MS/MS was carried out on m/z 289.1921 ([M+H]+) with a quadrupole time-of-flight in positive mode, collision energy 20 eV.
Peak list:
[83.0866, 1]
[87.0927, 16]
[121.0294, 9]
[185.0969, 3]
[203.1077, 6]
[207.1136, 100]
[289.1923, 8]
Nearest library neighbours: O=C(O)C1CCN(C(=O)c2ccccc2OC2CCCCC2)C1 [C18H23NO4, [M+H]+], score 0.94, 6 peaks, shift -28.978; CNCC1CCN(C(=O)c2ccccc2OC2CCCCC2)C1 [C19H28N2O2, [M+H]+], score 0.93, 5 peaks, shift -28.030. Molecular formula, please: C17H24N2O2. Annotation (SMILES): NC1CCN(C(=O)c2ccccc2OC2CCCCC2)C1.
